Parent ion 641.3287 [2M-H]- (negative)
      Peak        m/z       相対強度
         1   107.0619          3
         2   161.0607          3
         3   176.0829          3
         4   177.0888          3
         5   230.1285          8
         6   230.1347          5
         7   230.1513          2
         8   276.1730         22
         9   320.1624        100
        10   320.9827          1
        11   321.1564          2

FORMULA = C16H23N3O4
SMILES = CCOC1CC(NC(=O)c2cc(C3CC3)[nH]n2)(C(=O)O)C1(C)C
INSTRUMENT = Bruker timsTOF Pro 2
COLLISION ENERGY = 40 eV
CCS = 280.4
